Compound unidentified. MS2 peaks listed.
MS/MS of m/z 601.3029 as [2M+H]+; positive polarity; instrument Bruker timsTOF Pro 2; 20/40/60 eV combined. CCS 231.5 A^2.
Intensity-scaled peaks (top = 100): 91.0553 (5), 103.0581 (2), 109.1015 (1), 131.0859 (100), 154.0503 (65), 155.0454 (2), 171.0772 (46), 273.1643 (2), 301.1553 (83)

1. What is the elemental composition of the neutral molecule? C17H20N2O3
2. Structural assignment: O=C(CCN1C(=O)CCC1=O)NC1(c2ccccc2)CCC1
